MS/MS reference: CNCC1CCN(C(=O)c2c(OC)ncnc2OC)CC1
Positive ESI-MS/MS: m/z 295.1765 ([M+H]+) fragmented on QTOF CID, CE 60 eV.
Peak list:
68.9977 7
82.0297 24
83.0723 5
98.0972 100
107.0259 5
117.0596 6
123.0202 14
124.0272 14
126.1288 5
153.0310 16
167.0458 75
Collision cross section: 165.1
